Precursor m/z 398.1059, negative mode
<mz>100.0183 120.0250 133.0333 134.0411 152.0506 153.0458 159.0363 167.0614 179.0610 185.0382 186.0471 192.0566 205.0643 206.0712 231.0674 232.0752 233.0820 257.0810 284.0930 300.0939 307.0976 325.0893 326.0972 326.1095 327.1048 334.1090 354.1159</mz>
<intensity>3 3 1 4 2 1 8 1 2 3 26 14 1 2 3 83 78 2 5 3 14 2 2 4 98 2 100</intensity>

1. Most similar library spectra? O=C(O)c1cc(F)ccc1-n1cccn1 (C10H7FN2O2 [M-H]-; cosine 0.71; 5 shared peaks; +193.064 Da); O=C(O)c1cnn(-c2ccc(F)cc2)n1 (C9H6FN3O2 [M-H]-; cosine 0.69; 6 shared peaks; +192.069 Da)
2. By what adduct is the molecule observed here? [M-H]-
3. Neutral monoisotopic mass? 399.1132
4. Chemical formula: C22H14FN5O2
5. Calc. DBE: 18
6. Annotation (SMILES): O=C(O)c1ccc(-c2cnc3ncc(Cc4ccc5ncccc5c4)n3n2)cc1F
7. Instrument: Orbitrap ID-X, MSn scans merged into one pseudo-MS2
8. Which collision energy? merged NCE 15/20/40/60
